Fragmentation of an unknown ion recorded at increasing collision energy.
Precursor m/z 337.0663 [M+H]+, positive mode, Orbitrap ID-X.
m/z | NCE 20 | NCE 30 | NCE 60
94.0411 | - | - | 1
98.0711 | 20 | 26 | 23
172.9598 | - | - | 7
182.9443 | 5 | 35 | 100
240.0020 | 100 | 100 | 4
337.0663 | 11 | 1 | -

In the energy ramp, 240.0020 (C10H11BrNO+) starts as the base peak and 182.9443 (C7H4BrO+) ends as it.
1. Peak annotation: 240.0020 C10H11BrNO+; 182.9443 C7H4BrO+; 98.0711 C4H8N3+
2. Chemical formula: C14H17BrN4O
3. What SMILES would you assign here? Cc1nc(C)n(C(C)CNC(=O)c2cccc(Br)c2)n1
